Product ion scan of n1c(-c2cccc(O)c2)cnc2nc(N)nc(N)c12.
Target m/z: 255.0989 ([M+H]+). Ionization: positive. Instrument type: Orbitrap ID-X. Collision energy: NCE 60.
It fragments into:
strong (>30%): 169.0399 196.0507 213.0775 238.0728
medium (5-30%): 43.0292 116.0495 144.0445 159.0554 162.0551 168.0559 185.0825 186.0664 187.0505 211.0620 214.0615 255.0992
